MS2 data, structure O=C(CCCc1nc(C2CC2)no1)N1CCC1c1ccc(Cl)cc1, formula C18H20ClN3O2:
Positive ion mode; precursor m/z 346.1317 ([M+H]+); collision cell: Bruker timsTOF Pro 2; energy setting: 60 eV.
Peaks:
89.0387 3 C7H5+
115.0547 81 C9H7+
116.0624 100 C9H8+
149.0158 3 C9H6Cl+
151.0313 9 C9H8Cl+
Collision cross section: 185.5
